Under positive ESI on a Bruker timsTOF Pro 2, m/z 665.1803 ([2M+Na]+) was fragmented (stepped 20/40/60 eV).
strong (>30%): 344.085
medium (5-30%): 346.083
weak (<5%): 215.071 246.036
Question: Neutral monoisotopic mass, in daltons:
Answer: 321.0947
Question: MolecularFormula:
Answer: C15H16FN3O2S
